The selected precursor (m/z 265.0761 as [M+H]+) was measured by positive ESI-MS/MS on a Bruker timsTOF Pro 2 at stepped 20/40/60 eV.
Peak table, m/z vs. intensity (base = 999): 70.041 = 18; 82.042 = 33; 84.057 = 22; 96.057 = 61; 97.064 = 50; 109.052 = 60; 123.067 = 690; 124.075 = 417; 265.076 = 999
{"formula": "C11H12N4O2S", "fragments": "123.067 C5H7N4+; 109.052 C4H5N4+; 96.057 C4H6N3+", "smiles": "O=S(=O)(c1ccccc1)N1CCCn2ncnc21", "name": "4-(benzenesulfonyl)-4H,5H,6H,7H-[1,2,4]triazolo[1,5-a]pyrimidine"}
